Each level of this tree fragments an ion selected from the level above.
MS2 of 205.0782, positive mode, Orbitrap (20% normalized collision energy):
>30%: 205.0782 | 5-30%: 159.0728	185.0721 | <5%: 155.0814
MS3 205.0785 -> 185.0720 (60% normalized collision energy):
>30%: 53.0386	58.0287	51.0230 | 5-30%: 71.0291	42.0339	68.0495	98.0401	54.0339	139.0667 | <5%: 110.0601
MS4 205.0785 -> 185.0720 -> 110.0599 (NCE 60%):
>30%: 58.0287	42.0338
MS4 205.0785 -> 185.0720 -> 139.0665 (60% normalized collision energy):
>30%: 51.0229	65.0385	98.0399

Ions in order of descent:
C8H11F2N2O2+ -(FH)-> C8H10FN2O2+ -(CH2O2)-> C7H8FN2+
1. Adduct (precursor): [M+H]+
2. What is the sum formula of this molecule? C8H10F2N2O2
3. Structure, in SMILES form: Cc1nn(C(F)F)c(C)c1CC(=O)O
